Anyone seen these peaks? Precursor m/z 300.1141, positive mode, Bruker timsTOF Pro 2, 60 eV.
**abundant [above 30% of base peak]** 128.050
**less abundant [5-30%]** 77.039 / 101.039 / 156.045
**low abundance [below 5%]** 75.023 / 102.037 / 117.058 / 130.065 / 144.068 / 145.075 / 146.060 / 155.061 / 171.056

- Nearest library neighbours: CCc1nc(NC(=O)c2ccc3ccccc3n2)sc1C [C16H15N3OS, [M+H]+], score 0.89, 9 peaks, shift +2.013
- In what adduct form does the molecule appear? [M+H]+
- Give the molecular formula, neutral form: C19H13N3O
- Which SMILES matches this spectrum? O=C(Nc1cccc2ncccc12)c1cccc2cccnc12
